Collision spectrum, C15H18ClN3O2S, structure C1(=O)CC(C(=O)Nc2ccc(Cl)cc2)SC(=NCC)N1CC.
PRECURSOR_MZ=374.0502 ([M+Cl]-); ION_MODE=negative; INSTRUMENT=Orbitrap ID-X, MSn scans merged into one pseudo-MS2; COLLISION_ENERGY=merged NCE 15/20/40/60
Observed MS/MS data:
strong (>30%): 338.0733 328.0327 239.9883 131.0641
medium (5-30%): 126.0107 86.9910
weak (<5%): 201.0129 131.9918 130.9883 58.9960 57.9756 41.9984
